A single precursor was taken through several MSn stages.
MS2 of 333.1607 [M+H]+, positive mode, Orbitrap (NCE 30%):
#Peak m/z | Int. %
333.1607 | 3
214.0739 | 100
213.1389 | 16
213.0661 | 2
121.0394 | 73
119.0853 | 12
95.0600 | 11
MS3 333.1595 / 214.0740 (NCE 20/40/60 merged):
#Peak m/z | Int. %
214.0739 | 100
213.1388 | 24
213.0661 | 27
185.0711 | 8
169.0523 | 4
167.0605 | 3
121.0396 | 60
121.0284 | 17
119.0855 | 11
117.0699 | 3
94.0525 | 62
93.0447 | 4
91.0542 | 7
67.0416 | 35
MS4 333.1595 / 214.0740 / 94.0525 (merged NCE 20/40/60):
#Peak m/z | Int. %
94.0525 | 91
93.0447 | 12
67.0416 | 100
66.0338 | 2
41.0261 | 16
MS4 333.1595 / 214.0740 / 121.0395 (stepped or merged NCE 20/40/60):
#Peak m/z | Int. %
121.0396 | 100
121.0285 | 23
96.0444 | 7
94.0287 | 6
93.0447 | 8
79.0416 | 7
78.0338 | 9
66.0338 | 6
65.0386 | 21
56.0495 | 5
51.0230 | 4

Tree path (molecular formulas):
C21H21N2O2+, minus C9H11 gives C12H10N2O2+, minus C7H4O2 gives C5H6N2+
C21H21N2O2+, minus C9H11 gives C12H10N2O2+, minus C6H5O gives C6H5N2O+
Question: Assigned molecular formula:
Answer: C21H20N2O2
Question: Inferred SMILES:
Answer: CCc1ccccc1COc1ccccc1C(=O)Nc1cccnc1
Question: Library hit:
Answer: Ly93
